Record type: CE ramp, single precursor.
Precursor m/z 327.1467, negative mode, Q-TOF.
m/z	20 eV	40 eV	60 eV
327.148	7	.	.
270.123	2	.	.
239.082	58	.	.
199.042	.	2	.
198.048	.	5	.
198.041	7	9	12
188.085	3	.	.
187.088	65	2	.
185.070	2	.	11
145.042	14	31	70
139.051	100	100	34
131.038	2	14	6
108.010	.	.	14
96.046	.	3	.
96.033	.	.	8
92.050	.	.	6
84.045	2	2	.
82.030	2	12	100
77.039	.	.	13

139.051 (C6H7N2O2-) dominates at low energy and 82.030 (C4H4NO-) at high energy.
Which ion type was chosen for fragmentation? [M-H]-
Which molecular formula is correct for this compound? C17H20N4O3
Compound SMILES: Cn1c(CNc2ccccc2C(=O)NC2CC2)cc(=O)n(C)c1=O
